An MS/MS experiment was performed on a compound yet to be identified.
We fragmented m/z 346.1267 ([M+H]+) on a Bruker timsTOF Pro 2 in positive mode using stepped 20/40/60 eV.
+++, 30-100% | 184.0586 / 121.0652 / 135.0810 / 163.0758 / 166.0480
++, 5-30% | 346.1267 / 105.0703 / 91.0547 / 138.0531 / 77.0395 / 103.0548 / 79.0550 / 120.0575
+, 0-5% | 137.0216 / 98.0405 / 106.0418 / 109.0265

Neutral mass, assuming [M+H]+: 346.1267 - 1.0073 = 345.1194 Da.
Note: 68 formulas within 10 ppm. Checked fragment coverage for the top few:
C11H16FN7O5 -0.8 ppm, 100%
C16H18F3NO4 +1.8 ppm, 100%
C12H20FN7S2 -3.3 ppm, 100%
C16H18F3NO4 or C11H16FN7O5? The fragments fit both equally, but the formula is C16H18F3NO4 (+1.8 ppm, RDBE 7).
Reading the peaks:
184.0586 C6H9F3NO2+, loss of C10H10O2
166.0480 C6H7F3NO+, loss of C10H12O3
163.0758 C10H11O2+, loss of C6H8F3NO2
138.0531 C5H7F3N+, loss of C11H12O4
137.0216 C5H4F3O+, loss of C11H15NO3
121.0652 C8H9O+, loss of C8H10F3NO3
120.0575 C8H8O+, loss of C8H11F3NO3
105.0703 C8H9+, loss of C8H10F3NO4
91.0547 C7H7+, loss of C9H12F3NO4; benzyl/tropylium
Substructures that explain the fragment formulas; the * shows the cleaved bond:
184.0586 *N1CC(C(=O)O)C(C(F)(F)F)C1
163.0758 *C(=O)CCc1cccc(OC)c1
138.0531 *C1CN(*)CC1C(F)(F)F
121.0652 *Cc1cccc(OC)c1
Result: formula C16H18F3NO4, SMILES COc1cccc(CCC(=O)N2CC(C(=O)O)C(C(F)(F)F)C2)c1
